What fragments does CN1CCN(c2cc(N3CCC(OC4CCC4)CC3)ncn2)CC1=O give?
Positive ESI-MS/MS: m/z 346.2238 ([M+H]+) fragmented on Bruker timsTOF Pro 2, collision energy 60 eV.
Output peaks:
m/z 275.187 13, 261.172 38, 247.156 30, 246.136 30, 233.140 37, 221.134 20, 220.120 84, 203.130 74, 192.125 18, 189.114 51, 175.099 33, 163.099 38, 162.090 24, 161.085 38, 149.083 100, 136.088 45, 135.068 39.
